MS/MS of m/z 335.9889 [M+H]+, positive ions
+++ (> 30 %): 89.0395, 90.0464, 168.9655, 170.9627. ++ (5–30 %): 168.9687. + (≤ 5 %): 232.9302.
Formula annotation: C11H14BrNO4S. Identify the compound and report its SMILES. O=S(=O)(c1cc(C)cc(Br)c1)N(C)CCC(=O)O. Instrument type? Bruker timsTOF Pro 2. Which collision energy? 60 eV. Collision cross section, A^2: 162.0.
